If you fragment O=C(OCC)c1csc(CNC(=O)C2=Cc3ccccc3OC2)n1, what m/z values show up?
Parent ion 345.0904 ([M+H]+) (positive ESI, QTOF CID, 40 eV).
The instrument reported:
tall (above 30% of base peak): m/z 115.055 [C9H7+] 159.045 [C10H7O2+]
medium (5-30%): m/z 131.050 [C9H7O+]
short (below 5%): m/z 103.055 [C8H7+]
CCS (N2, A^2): 184.6
